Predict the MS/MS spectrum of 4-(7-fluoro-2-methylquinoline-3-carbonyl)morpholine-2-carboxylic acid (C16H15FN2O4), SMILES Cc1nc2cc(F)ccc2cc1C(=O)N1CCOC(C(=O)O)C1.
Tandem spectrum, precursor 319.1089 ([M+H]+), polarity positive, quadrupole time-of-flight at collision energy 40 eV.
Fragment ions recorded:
133.045 (11), 160.056 (100, C10H7FN+), 162.070 (4, C10H9FN+), 188.051 (93, C11H7FNO+), 190.066 (25, C11H9FNO+), 291.114 (6, C15H16FN2O3+), 319.109 (8, C16H16FN2O4+)
Ion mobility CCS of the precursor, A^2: 168.9
